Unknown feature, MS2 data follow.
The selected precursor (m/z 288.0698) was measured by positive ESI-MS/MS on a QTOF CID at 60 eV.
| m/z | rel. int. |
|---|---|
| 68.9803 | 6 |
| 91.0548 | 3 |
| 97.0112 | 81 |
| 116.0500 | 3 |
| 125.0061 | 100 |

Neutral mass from [M+H]+: 288.0698 - 1.0073 = 287.0625 Da.
Accurate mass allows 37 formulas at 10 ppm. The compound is C15H13NO3S (+3.2 ppm, 10 rings plus double bonds).
What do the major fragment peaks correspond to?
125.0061 C6H5OS+, loss of C9H9NO2
97.0112 C5H5S+, loss of C10H9NO3
Suggested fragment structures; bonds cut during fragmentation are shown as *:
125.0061 *C(=O)c1cscc1C
97.0112 *c1cscc1C
These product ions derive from Cc1cscc1C(=O)N1CC(C(=O)O)c2ccccc21, molecular formula C15H13NO3S.
